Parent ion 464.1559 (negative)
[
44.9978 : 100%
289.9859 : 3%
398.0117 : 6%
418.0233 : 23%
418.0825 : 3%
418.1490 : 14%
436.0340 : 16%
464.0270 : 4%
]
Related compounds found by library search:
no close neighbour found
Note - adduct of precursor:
[M+HCOO]-
Suggest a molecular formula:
C20H20F3N5O2
Which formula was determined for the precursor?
C21H21F3N5O4-
functional_groups:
amide, secondary amine, benzene ring, pyridine, imidazole, aryl fluoride
Q: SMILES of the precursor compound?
CC(NCc1nc2ccc(Oc3cc(F)c(F)c(F)c3)nc2n1C1CCC1)C(N)=O
MS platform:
Orbitrap ID-X
Which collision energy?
15% (normalized)
